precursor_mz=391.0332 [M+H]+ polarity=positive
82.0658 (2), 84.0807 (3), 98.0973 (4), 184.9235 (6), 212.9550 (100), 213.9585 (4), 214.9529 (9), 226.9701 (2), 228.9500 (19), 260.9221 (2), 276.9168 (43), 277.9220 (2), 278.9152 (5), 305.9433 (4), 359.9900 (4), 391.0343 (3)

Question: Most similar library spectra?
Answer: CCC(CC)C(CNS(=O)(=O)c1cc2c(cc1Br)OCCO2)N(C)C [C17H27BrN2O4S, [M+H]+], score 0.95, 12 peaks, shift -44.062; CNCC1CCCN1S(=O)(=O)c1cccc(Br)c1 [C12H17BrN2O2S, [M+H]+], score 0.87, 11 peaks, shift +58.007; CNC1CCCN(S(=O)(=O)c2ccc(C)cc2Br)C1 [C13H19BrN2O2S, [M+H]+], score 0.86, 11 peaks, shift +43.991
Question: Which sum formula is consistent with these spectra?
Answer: C14H19BrN2O4S
Question: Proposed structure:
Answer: CNCC1CCCN1S(=O)(=O)c1cc2c(cc1Br)OCCO2
Question: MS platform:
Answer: Bruker timsTOF Pro 2
Question: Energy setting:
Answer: 40 eV
Question: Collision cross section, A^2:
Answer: 174.8
